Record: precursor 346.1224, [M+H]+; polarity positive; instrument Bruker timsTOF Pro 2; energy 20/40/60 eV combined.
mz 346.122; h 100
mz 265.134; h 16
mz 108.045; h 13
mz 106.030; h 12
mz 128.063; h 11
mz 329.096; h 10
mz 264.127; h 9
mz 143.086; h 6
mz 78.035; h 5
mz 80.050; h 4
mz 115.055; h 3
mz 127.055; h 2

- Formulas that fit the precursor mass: C17H19N3O3S (+1.2 ppm), C12H20ClN7OS (+3.7 ppm), C19H20ClNO3 (+5.7 ppm), C13H19N3O8 (-6.1 ppm), C17H19F4NS (-6.7 ppm); 72 CHNOPSFCl formulas within 10 ppm
- Formula: C17H19N3O3S
- PRECURSOR_FORMULA: C17H20N3O3S+
- Structural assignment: NS(=O)(=O)c1ccc(C2CCN(C(=O)c3cccnc3)CC2)cc1
